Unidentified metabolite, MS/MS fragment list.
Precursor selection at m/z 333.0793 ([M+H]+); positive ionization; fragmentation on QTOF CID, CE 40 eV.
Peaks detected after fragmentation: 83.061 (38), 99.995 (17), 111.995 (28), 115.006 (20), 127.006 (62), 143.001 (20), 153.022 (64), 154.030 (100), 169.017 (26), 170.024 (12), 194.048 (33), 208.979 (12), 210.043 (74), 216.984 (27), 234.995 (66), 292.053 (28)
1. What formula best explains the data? C12H17ClN4O3S
2. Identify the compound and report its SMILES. O=S(=O)(NC(C)CC#N)c1cnc(NCCCO)c(Cl)c1
